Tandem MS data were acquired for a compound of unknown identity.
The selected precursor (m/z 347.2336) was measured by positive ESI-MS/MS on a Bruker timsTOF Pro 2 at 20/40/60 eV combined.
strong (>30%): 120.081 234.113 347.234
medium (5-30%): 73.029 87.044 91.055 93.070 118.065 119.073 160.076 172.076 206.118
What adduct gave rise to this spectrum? [M+H]+
Which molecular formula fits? C20H30N2O3
Identify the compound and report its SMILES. CC1CC(C)CN(Cc2ccc(CNC(=O)C3COCCO3)cc2)C1
